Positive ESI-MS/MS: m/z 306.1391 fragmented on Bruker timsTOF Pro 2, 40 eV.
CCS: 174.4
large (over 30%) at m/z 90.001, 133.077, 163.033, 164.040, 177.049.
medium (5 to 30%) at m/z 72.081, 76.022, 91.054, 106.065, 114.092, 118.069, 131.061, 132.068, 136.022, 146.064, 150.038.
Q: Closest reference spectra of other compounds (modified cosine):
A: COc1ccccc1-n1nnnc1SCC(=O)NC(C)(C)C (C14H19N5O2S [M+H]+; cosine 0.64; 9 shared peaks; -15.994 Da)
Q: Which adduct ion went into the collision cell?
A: [M+H]+
Q: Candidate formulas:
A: C9H22F2N3O4P (+0.7 ppm), C14H19N5OS (+2.6 ppm), C13H23NO5S (+7.0 ppm); 28 CHNOPSFCl formulas within 10 ppm
Q: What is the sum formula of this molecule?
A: C14H19N5OS
Q: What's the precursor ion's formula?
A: C14H20N5OS+
Q: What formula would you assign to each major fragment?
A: 146.064 C6H12NOS+, 118.069 C5H12NS+, 90.001 C2H4NOS+
Q: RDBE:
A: 8
Q: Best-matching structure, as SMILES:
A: O=C(CSc1nnnn1-c1ccc(C)cc1)NC(C)CC
Q: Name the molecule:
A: N-(butan-2-yl)-2-{[1-(4-methylphenyl)-1H-1,2,3,4-tetrazol-5-yl]sulfanyl}acetamide
